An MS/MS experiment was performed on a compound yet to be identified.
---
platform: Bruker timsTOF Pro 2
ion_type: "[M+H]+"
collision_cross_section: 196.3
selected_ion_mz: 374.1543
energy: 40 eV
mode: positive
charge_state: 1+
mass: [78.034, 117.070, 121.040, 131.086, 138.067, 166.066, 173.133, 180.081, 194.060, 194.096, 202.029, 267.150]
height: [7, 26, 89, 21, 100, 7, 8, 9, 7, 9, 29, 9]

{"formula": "C19H23N3O3S", "groups": "amide; sulfonamide; benzene ring; pyridine", "smiles": "CC1(C)CCc2ccccc2C(NC(=O)c2ccnc(S(N)(=O)=O)c2)C1"}
